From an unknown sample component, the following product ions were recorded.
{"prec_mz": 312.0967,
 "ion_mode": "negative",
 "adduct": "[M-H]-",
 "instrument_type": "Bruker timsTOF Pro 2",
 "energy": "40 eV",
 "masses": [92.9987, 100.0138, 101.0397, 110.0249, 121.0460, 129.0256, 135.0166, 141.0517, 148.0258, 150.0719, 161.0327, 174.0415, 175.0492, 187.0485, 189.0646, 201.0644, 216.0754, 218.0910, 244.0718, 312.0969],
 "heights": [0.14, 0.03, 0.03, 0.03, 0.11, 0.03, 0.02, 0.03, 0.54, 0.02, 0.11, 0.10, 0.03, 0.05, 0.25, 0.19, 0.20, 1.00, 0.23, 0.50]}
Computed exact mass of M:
313.1038
Give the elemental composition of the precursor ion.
C14H13F3N3O2-
Annotate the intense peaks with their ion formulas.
218.0910 C9H11F3N3-, 189.0646 C8H8F3N2-, 148.0258 C5H3F3N2-
Fragment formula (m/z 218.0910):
C9H11F3N3-
The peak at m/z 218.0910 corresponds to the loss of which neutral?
C5H2O2
Write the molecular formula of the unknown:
C14H14F3N3O2
rdbe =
8
Detected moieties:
amide; piperidine; furan; pyrazole; trifluoromethyl
Translate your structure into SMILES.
C1C(c2cc(C(F)(F)F)[nH]n2)CCCN1C(=O)c1ccco1
Compound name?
1-(furan-2-carbonyl)-3-[5-(trifluoromethyl)-1H-pyrazol-3-yl]piperidine
